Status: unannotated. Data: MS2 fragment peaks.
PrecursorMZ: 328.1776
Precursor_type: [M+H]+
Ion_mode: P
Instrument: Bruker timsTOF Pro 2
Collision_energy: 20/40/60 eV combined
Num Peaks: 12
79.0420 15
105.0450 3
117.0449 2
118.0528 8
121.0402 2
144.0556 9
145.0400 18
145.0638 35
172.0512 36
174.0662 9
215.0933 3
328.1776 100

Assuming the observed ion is [M+H]+, M is 328.1776 - 1.0073 = 327.1703 Da.
Mass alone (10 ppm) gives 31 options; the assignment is C17H21N5O2, error +2.4 ppm, RDBE 10.
Given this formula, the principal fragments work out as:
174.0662 C9H8N3O+, loss of C8H14N2O
172.0512 C9H6N3O+, loss of C8H16N2O
144.0556 C8H6N3+, loss of C9H16N2O2
118.0528 C7H6N2+, loss of C10H16N3O2
79.0420 C5H5N+, loss of C12H17N4O2
Substructures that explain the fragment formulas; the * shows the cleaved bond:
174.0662 *C(=O)c1cnn(-c2ccncc2)c1
172.0512 *C(=O)c1cnn(-c2ccncc2)c1
144.0556 *c1cnn(-c2ccncc2)c1
79.0420 *c1ccncc1
It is 3-(2-methylpropyl)-4-[1-(pyridin-4-yl)-1H-pyrazole-4-carbonyl]piperazin-2-one, C17H21N5O2; SMILES string CC(C)CC1C(=O)NCCN1C(=O)c1cnn(-c2ccncc2)c1.
